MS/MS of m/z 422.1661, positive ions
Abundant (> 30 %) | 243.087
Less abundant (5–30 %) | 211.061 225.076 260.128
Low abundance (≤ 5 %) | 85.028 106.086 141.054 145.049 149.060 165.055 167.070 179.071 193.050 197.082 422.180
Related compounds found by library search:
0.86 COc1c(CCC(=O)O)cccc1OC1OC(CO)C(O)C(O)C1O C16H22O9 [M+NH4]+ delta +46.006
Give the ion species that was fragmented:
[M+NH4]+
What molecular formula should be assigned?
C17H24O11
Assigned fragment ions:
243.087 C11H15O6+, 225.076 C11H13O5+, 211.061 C10H11O5+, 193.050 C10H9O4+, 149.060 C9H9O2+
Chemical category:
Lipids and lipid-like molecules > Prenol lipids > Terpene glycosides
Biosynthetic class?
Terpenoids > Monoterpenoids > Iridoids monoterpenoids
Write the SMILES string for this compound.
COC(=O)C1=COC(OC2OC(CO)C(O)C(O)C2O)C2C(C(=O)O)CCC12
Title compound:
11-Methylforsythide
Natural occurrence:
Forsythia europaea
MS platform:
Orbitrap ID-X
Which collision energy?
NCE 20
